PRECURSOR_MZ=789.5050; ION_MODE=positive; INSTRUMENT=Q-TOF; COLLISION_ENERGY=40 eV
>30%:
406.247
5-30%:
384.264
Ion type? [2M+Na]+. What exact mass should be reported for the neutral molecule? 383.2573. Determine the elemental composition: C23H33N3O2. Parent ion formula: C46H66N6NaO4+. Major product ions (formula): 406.247 C23H33N3NaO2+. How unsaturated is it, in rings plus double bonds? 9.
